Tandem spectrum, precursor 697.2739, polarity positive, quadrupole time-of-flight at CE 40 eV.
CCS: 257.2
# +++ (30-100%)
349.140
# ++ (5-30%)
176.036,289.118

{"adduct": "[2M+H]+", "formula": "C17H20N2O6", "smiles": "COC(=O)C(O)C1CCN(C(=O)c2cccc3c2oc(=O)n3C)CC1", "name": "methyl 2-hydroxy-2-[1-(3-methyl-2-oxo-2,3-dihydro-1,3-benzoxazole-7-carbonyl)piperidin-4-yl]acetate"}
